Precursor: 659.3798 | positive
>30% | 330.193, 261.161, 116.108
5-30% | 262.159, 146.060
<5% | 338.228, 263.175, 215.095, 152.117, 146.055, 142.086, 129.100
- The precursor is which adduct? [2M+H]+
- Determine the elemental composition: C17H23N5O2
- Precursor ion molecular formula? C34H47N10O4+
- What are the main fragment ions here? 330.193 C17H24N5O2+; 261.161 C15H21N2O2+; 146.060 C9H8NO+; 142.086 C7H12NO2+; 116.108 C6H14NO+
- Name: 2-ethyl-N-({4-[(1H-1,2,4-triazol-1-yl)methyl]phenyl}methyl)morpholine-4-carboxamide
- Elucidated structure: CCC1CN(C(=O)NCc2ccc(Cn3cncn3)cc2)CCO1
- MS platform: Bruker timsTOF Pro 2
- CE: stepped 20/40/60 eV
- Collision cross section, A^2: 256.7
